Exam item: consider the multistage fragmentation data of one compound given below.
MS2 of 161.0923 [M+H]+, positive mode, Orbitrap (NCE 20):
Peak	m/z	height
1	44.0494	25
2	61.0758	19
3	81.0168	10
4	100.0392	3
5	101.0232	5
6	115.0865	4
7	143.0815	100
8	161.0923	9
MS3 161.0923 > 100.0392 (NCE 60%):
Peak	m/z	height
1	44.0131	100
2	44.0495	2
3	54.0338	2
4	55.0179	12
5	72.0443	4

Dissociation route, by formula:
C6H13N2O3+ -(C2H7NO)-> C4H6NO2+
Write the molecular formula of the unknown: C6H12N2O3. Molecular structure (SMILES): OC(=O)CCC(=O)NN(C)C. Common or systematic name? Daminozide.
